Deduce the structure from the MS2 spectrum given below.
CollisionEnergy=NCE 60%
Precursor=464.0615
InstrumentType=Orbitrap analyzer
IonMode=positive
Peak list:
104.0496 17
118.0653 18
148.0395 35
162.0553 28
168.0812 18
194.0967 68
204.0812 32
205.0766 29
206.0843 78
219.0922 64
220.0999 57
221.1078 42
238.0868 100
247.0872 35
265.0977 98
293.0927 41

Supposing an [M+H]+ ion, M works out to 464.0615 - 1.0073 = 463.0542 Da.
The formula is C23H18BrN3O3 (+2.3 ppm, RDBE 16).
How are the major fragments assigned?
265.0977 C16H13N2O2+, loss of C7H6BrNO
238.0868 C15H12NO2+, loss of C8H7BrN2O
221.1078 C15H13N2+, loss of C8H6BrNO3
220.0999 C15H12N2+, loss of C8H7BrNO3
219.0922 C15H11N2+, loss of C8H8BrNO3
206.0843 C14H10N2+, loss of C9H9BrNO3
194.0967 C14H12N+, loss of C9H7BrN2O3
Fragments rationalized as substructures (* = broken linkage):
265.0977 *C(C#N)=Cc1cc(C)n(-c2ccc(C(=O)O)cc2)c1C
238.0868 *C(*)=Cc1cc(C)n(-c2ccc(C(=O)O)cc2)c1C
221.1078 *C(C#N)=Cc1cc(C)n(-c2ccc(*)cc2)c1C
220.0999 *C(C#N)=Cc1cc(C)n(-c2ccc(*)cc2)c1C
With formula C23H18BrN3O3, the structure that explains the spectrum is Cc1cc(C=C(C#N)C(=O)Nc2cccc(Br)c2)c(C)n1-c1ccc(C(=O)O)cc1.
